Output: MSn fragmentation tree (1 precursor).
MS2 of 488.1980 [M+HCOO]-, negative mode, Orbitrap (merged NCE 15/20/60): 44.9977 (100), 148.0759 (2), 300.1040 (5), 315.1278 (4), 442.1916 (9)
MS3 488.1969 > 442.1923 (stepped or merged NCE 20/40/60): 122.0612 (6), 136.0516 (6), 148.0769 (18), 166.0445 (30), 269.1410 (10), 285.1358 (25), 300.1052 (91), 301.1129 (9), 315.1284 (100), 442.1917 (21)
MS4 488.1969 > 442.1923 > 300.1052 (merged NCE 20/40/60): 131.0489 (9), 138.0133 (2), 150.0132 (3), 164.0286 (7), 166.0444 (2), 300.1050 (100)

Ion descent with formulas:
C23H30N5O5S- -(CH2O2)-> C22H28N5O3S-
1. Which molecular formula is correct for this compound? C22H29N5O3S
2. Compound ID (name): 2-({6-[4-(3-METHOXYPHENYL)PIPERAZIN-1-YL]PYRIMIDIN-4-YL}SULFANYL)-N-[(OXOLAN-2-YL)METHYL]ACETAMIDE
3. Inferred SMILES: n1cnc(N2CCN(c3cccc(OC)c3)CC2)cc1SCC(=O)NCC1CCCO1
